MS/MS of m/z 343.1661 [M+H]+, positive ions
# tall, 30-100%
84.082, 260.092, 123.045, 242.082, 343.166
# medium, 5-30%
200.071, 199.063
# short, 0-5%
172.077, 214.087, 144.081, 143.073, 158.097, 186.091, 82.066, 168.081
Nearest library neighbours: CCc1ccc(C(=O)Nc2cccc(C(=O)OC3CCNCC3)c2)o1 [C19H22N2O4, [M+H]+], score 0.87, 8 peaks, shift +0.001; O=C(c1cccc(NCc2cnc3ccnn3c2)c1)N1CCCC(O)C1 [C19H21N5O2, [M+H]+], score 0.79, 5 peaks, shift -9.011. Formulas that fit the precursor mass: C12H28ClN4O3P (+0.2 ppm), C19H22N2O4 (+2.5 ppm), C18H27ClO4 (-2.8 ppm), C9H20F6N6O (-4.3 ppm); 56 CHNOPSFCl formulas within 10 ppm. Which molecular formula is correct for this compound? C19H22N2O4. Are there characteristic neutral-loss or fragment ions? 84.082 = tetrahydropyridinium (piperidine type). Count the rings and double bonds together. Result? 10. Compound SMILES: Cc1cc(C)c(C(=O)Nc2cccc(C(=O)OC3CCNCC3)c2)o1. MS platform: Bruker timsTOF Pro 2. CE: 20/40/60 eV combined. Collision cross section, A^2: 184.2.
